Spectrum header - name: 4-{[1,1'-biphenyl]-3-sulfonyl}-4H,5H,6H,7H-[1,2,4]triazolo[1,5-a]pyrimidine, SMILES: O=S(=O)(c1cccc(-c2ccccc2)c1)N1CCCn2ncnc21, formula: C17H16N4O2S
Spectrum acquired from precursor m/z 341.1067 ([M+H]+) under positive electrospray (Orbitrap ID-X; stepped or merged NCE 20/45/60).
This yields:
**mid** 70.0397 [C2H4N3+] 82.0396 [C3H4N3+] 84.0553 [C3H6N3+] 96.0553 [C4H6N3+] 97.0631 [C4H7N3+] 109.0506 [C4H5N4+]
**high** 123.0662 [C5H7N4+] 124.0739 [C5H8N4+] 341.1062 [C17H17N4O2S+]
